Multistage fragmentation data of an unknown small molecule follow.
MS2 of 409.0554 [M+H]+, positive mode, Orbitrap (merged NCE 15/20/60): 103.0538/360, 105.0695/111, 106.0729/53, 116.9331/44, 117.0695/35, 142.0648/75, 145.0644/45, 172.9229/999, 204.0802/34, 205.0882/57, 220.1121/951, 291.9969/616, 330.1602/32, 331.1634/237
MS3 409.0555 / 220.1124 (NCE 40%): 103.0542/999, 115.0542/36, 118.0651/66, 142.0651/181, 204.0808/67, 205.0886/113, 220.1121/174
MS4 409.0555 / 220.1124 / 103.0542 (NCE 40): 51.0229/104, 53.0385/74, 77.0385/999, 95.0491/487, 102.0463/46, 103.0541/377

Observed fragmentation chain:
C21H18BrN2O2+, minus C5H4BrNO2 gives C16H14N+, minus C8H7N gives C8H7+
What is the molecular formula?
C21H17BrN2O2
Proposed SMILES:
O=C(NCC(c1ccccc1)c1c[nH]c2ccccc12)c1ccc(Br)o1
